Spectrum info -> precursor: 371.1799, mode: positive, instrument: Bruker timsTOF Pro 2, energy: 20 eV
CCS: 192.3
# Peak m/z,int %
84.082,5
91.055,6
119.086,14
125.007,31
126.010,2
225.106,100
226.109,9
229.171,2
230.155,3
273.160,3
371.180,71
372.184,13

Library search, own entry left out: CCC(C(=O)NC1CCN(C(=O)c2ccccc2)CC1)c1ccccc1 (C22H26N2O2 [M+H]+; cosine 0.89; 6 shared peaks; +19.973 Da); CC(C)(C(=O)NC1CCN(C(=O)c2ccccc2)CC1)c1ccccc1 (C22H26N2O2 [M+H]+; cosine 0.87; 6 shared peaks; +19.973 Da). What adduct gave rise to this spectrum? [M+H]+. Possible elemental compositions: C11H27N6O6P (-0.9 ppm), C21H26N2O2S (+3.0 ppm), C10H26N8O5S (-5.6 ppm); 75 CHNOPSFCl formulas within 10 ppm. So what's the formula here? C21H26N2O2S. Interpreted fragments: 225.106 C11H17N2OS+; 125.007 C6H5OS+; 119.086 C9H11+; 91.055 C7H7+; 84.082 C5H10N+. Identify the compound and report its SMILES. CCC(C(=O)N1CCC(NC(=O)c2ccc(C)s2)CC1)c1ccccc1.
